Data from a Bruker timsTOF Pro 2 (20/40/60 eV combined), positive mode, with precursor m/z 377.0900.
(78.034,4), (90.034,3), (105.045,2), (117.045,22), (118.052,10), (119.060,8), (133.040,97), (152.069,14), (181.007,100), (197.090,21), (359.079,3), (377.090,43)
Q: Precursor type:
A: [M+H]+
Q: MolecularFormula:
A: C14H15F3N4O3S
Q: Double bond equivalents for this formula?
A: 8
Q: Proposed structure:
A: O=C1C(NS(=O)(=O)c2c[nH]c3ncccc23)CCCN1CC(F)(F)F
